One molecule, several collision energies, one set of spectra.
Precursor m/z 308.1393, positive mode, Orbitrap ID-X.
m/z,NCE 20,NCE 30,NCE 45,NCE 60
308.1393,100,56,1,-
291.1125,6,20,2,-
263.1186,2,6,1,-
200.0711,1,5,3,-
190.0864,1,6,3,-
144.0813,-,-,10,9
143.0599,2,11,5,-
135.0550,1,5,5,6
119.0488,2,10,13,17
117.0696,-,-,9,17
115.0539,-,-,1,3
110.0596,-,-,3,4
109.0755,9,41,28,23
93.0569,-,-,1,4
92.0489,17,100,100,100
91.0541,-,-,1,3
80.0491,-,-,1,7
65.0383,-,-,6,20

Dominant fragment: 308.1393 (C18H18N3O2+) at low energy, 92.0489 (C6H6N+) at high energy.
1. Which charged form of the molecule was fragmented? [M+H]+
2. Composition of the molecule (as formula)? C18H17N3O2
3. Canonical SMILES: C(C(=O)NCc1cccnc1)c1cc(-c2ccc(C)cc2)on1
